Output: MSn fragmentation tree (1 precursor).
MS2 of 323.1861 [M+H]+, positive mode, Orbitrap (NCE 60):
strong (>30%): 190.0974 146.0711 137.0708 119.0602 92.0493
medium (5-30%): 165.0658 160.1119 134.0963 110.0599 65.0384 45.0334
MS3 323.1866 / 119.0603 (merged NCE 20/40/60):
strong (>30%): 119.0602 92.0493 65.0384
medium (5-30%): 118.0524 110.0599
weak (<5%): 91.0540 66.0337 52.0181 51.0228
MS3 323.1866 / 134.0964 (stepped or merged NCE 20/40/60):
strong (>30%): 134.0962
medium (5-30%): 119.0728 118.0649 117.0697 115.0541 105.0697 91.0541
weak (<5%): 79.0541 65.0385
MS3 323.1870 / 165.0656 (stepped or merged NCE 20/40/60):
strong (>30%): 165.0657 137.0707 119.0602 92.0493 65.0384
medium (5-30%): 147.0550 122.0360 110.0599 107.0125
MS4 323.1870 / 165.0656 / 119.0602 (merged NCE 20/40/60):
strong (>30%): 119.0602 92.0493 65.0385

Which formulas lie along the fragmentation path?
C19H23N4O+, minus C12H16N2O gives C7H7N2+
C19H23N4O+, minus C10H11N3O gives C9H12N+
1. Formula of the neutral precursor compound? C19H22N4O
2. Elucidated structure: O=C(NCCN1CCc2ccccc2C1)c1cc(C2CC2)ncn1
